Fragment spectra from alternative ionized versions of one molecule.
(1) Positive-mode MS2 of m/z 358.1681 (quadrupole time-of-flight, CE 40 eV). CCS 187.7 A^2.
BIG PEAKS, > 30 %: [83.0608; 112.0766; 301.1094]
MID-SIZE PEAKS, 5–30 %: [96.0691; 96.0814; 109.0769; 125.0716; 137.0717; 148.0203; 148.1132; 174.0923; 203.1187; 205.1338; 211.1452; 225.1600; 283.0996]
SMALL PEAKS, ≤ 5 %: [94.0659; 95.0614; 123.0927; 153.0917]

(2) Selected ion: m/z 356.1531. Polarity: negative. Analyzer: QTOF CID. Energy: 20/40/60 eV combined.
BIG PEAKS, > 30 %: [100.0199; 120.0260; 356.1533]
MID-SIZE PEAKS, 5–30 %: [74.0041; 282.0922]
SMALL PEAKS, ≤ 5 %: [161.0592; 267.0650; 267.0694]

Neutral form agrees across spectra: 357.1608 from 358.1681 as [M+H]+; 357.1604 from 356.1531 as [M-H]-.
Question: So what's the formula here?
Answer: C18H20FN5O2
Question: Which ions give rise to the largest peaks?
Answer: from the [M-H]- precursor, 120.0260 C7H3FN-; 74.0041 C5N-
Question: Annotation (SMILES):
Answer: CN1CCOC(CNC(=O)c2ccc(F)c(C#N)c2)C1c1cncn1C
